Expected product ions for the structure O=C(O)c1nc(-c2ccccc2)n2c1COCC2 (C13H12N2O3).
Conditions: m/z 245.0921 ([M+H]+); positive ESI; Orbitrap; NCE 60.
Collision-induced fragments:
+++ [above 30% of base peak]: m/z 68.049, 104.049, 116.049, 128.049, 155.060, 169.076, 171.055, 245.092
++ [5-30%]: m/z 91.054, 96.044, 115.054, 142.065
